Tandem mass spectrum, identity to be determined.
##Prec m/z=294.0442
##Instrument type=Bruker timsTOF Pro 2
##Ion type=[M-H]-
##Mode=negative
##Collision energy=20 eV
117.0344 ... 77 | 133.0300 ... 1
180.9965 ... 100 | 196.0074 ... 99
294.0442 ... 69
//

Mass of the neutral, [M-H]- basis: 294.0442 + 1.0073 = 295.0515 Da
Elemental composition C13H13NO5S (+0.1 ppm, RDBE 8), picked from 49 formulas within 10 ppm.
Major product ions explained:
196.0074 C8H6NO3S-, loss of C5H6O2
180.9965 C8H5O3S-, loss of C5H7NO2
117.0344 C8H5O-, loss of C5H7NO4S
Annotation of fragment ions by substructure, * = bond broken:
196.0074 *NS(=O)(=O)c1cc2ccccc2o1
180.9965 *S(=O)(=O)c1cc2ccccc2o1
117.0344 *c1cc2ccccc2o1
The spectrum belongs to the C13H13NO5S compound O=C(O)C(NS(=O)(=O)c1cc2ccccc2o1)C1CC1.
